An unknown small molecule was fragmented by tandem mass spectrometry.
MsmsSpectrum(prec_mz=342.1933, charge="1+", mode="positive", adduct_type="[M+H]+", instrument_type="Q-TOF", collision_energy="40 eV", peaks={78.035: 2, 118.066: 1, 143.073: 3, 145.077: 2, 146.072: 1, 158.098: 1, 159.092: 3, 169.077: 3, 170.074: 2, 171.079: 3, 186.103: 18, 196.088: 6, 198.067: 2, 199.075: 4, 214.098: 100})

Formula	C18H23N5O2
Smiles	CC(C)c1c(C(=O)N2CCC(CC(N)=O)C2)cnn1-c1ccccn1
